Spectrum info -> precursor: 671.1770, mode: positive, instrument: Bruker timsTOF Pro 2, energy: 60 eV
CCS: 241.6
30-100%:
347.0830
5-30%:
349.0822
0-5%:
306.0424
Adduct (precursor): [2M+Na]+. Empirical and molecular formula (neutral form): C18H16N2O2S.
